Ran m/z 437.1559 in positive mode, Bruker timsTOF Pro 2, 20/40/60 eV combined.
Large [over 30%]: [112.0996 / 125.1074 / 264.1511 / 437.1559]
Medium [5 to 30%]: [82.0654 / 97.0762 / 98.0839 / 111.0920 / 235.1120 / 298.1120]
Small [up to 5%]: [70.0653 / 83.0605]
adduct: [M+H]+
formula: C21H23ClF2N4O2
fragments: 125.1074 C7H13N2+; 112.0996 C6H12N2+; 98.0839 C5H10N2+
name: N-(2-chloro-4-fluorophenyl)-2-(4-{[(3-fluorophenyl)carbamoyl]methyl}piperazin-1-yl)propanamide
smiles: CC(C(=O)Nc1ccc(F)cc1Cl)N1CCN(CC(=O)Nc2cccc(F)c2)CC1
